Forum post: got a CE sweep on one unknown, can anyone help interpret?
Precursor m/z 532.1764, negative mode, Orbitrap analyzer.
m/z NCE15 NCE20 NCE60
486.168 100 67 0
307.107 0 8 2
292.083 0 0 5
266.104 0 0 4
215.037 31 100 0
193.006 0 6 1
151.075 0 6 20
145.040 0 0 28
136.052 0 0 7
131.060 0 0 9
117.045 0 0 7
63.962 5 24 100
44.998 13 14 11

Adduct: [M+HCOO]-
Fragments: 486.168 C24H28N3O6S-
Formula: C24H29N3O6S
Smiles: COc1cc(CS(=O)(=O)c2nc3ccccc3n2CC(=O)N2CC(C)OC(C)C2)cc(OC)c1
